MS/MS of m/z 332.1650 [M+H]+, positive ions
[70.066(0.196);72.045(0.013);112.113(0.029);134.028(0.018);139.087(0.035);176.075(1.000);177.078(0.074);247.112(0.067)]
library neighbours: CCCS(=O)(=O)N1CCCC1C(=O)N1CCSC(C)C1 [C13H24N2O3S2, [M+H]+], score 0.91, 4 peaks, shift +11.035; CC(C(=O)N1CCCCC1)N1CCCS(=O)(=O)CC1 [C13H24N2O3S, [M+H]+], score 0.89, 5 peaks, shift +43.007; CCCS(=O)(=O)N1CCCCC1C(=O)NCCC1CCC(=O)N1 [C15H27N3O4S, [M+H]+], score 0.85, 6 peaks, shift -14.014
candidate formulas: C14H25N3O4S (+3.5 ppm), C13H28Cl2FN3O (-4.9 ppm), C16H26ClNO4 (+8.1 ppm), C13H24F3NO5 (-8.9 ppm), C11H27ClFN5OS (-9.6 ppm); 43 CHNOPSFCl formulas within 10 ppm
formula: C14H25N3O4S
fragments: 247.112 C10H19N2O3S+; 176.075 C7H14NO2S+; 139.087 C7H11N2O+; 70.066 C4H8N+
groups: amide; sulfonamide; pyrrolidine
smiles: CCCS(=O)(=O)N1CCCC1C(=O)N1CCN(C(=O)CC)C1
instrument: Bruker timsTOF Pro 2
collision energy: 40 eV
ccs: 172.0
